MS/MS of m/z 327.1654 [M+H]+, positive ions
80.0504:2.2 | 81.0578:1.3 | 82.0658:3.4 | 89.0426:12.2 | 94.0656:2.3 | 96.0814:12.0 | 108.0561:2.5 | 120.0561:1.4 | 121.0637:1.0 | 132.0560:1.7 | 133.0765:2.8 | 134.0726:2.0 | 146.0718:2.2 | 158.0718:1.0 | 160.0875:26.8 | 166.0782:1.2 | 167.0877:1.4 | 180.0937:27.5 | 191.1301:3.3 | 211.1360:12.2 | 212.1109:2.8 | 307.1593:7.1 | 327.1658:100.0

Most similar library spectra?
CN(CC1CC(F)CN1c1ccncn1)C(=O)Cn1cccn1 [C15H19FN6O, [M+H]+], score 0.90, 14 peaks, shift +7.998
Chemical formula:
C15H23FN4OS
Major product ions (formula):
211.1360 C10H16FN4+; 180.0937 C9H11FN3+; 160.0875 C9H10N3+; 96.0814 C6H10N+; 89.0426 C4H9S+
Precursor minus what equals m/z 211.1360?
C5H8OS
What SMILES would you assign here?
CCC(SC)C(=O)N(C)CC1CC(F)CN1c1ccncn1
Give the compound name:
N-{[(2S,4S)-4-fluoro-1-(pyrimidin-4-yl)pyrrolidin-2-yl]methyl}-N-methyl-2-(methylsulfanyl)butanamide
Which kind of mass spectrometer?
Bruker timsTOF Pro 2
Which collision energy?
stepped 20/40/60 eV
CCS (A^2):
170.9
